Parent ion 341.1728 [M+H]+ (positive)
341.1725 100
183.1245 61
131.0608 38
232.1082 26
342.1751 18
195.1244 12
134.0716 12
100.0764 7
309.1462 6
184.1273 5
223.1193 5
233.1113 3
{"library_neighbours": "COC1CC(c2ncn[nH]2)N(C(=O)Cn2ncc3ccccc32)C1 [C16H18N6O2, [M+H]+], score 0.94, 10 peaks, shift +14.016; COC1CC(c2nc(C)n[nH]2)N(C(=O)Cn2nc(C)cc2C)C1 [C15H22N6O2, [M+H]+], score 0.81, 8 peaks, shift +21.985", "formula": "C17H20N6O2", "fragments": "232.1082 C12H14N3O2+; 195.1244 C9H15N4O+; 183.1245 C8H15N4O+; 134.0716 C7H8N3+; 131.0608 C8H7N2+", "name": "2-(1H-indazol-1-yl)-1-[(2S,4R)-4-methoxy-2-(3-methyl-1H-1,2,4-triazol-5-yl)pyrrolidin-1-yl]ethan-1-one", "smiles": "c1cccc2c1cnn2CC(=O)N1CC(OC)CC1c1nc(C)n[nH]1", "instrument": "Bruker timsTOF Pro 2", "collision_energy": "20 eV", "ccs": "180.1"}
